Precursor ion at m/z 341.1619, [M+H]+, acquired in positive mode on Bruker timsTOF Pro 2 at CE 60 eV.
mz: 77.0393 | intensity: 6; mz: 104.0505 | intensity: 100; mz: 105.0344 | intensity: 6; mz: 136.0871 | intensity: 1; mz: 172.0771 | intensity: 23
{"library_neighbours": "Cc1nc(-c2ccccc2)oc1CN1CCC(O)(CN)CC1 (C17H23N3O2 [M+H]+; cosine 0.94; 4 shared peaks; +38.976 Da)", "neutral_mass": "340.1535", "candidate_formulas": "C18H20N4O3 (+3.2 ppm), C18H20F4N2 (-4.8 ppm), C14H26ClFN2O4 (-5.6 ppm), C23H20N2O (-8.6 ppm); 47 CHNOPSFCl formulas within 10 ppm", "formula": "C18H20N4O3", "diagnostic_ions": "77.0393 = phenyl", "groups": "amide; benzene ring", "smiles": "CC(=O)NC(C)(C)c1noc(Cc2nc(-c3ccccc3)oc2C)n1"}
